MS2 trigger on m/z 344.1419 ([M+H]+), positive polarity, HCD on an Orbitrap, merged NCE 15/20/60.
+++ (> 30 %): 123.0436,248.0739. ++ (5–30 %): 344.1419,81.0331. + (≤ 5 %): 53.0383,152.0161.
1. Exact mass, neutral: 343.1354
2. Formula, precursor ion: C18H22N3O2S+
3. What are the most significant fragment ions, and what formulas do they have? 248.0739 C13H14NO2S+, 123.0436 C7H7O2+, 81.0331 C5H5O+
4. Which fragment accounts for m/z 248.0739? C13H14NO2S+
5. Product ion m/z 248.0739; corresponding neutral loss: C5H8N2
6. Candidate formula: C18H21N3O2S
7. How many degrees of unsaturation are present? 10
8. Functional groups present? amide; furan; thiophene; pyrazole
9. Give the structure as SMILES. Cc1cc(C)n(C(CNC(=O)c2cc(C)oc2C)c2cccs2)n1
